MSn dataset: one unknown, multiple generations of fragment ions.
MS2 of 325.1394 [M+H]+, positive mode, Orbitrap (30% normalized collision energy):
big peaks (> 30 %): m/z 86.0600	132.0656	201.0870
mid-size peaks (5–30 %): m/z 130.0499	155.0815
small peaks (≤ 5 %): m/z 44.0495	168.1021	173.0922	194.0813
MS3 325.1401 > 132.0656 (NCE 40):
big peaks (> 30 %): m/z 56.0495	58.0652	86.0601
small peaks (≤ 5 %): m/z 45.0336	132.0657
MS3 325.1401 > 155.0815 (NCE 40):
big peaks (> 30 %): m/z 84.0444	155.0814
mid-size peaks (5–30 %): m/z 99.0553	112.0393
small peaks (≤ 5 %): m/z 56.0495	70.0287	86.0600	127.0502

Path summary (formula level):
C15H21N2O6+ -(C10H11NO3)-> C5H10NO3+
C15H21N2O6+ -(C8H10O4)-> C7H11N2O2+
Q: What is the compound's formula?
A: C15H20N2O6
Q: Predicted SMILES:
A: COc1ccc(OCCNC(=O)N2CCOC(C(=O)O)C2)cc1
